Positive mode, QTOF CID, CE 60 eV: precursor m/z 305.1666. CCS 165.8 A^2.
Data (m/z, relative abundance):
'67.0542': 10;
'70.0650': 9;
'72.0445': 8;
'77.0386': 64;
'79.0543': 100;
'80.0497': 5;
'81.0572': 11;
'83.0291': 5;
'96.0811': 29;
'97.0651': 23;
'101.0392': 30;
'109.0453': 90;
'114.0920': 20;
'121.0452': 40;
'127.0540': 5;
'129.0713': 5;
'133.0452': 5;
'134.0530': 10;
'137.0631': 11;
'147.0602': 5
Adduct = [M+H]+
Formula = C17H21FN2O2
Groups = urea, benzene ring, aryl fluoride
Name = 3-{[1-(4-fluorophenyl)cyclopropyl]methyl}-1-{7-oxabicyclo[2.2.1]heptan-2-yl}urea
Smiles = O=C(NCC1(c2ccc(F)cc2)CC1)NC1CC2CCC1O2
